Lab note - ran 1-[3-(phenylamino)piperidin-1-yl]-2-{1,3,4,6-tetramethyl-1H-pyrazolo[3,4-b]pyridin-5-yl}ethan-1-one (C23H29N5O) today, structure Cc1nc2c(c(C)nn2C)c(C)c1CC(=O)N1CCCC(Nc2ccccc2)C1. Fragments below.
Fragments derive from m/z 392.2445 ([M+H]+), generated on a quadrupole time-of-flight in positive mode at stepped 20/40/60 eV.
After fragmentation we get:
"84.081","208"[C5H10N+] "174.103","73"[C10H12N3+] "188.118","999"[C11H14N3+] "216.113","201"[C12H14N3O+] "299.187","51"[C17H23N4O+]
"392.245","776"[C23H30N5O+]
Ion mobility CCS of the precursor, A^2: 199.3
